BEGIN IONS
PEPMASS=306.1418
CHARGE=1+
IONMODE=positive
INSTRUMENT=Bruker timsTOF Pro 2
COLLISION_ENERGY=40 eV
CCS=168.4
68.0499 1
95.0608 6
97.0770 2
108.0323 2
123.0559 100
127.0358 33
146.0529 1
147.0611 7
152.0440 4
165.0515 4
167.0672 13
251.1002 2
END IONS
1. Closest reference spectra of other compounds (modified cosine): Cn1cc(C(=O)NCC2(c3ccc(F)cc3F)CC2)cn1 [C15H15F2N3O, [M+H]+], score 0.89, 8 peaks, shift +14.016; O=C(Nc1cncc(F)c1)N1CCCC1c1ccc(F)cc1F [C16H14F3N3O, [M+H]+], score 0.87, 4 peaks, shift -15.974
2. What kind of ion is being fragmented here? [M+H]+
3. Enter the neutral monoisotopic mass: 305.1340
4. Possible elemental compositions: C16H17F2N3O (+1.8 ppm), C13H24ClN3OS (+5.4 ppm), C10H19F4N3O3 (-5.7 ppm); 26 CHNOPSFCl formulas within 10 ppm
5. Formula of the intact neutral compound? C16H17F2N3O
6. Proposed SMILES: CCc1[nH]ncc1C(=O)N1CC(Cc2ccc(F)c(F)c2)C1
7. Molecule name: 4-{3-[(3,4-difluorophenyl)methyl]azetidine-1-carbonyl}-5-ethyl-1H-pyrazole
